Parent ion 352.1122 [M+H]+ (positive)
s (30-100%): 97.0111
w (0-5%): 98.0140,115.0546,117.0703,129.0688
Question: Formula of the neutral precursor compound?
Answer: C19H17N3O2S
Question: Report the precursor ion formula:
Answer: C19H18N3O2S+
Question: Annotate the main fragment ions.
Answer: 97.0111 C5H5S+
Question: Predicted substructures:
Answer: amide, benzene ring, thiophene
Question: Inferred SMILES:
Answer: O=C(c1ccc(=O)[nH]n1)N(Cc1cccs1)C1Cc2ccccc2C1
Question: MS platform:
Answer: Bruker timsTOF Pro 2
Question: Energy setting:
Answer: 60 eV
Question: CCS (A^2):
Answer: 268.2
